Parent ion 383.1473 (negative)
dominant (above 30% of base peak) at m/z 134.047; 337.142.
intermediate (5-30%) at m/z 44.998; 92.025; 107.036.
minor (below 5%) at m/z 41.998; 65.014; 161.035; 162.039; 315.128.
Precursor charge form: [M+HCOO]-. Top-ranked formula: C17H18N6O2. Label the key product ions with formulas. 337.142 C17H17N6O2-, 134.047 C5H4N5-. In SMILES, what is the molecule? Nc1ncnc2c1ncn2CCC(=O)NC1COc2ccccc2C1. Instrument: Orbitrap ID-X, MSn scans merged into one pseudo-MS2. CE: merged NCE 15/20/40/60.
